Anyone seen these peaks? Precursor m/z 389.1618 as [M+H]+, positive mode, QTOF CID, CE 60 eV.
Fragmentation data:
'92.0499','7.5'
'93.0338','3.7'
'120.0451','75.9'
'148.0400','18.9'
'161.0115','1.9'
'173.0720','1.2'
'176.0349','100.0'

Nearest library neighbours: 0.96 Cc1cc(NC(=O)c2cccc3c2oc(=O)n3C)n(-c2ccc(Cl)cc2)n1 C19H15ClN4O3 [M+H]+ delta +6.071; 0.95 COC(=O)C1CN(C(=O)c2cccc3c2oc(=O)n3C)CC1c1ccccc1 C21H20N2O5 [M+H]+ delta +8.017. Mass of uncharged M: 388.1535. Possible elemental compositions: C11H22F6N4O4 (0.0 ppm), C21H28Cl2F2 (+2.3 ppm), C22H20N4O3 (+2.5 ppm), C15H29FO8S (-5.7 ppm), C16H31Cl2FN2OS (+7.0 ppm); 116 CHNOPSFCl formulas within 10 ppm. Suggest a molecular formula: C22H20N4O3. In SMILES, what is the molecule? Cn1c(=O)oc2c(C(=O)Nc3cc(CC4CC4)nn3-c3ccccc3)cccc21.
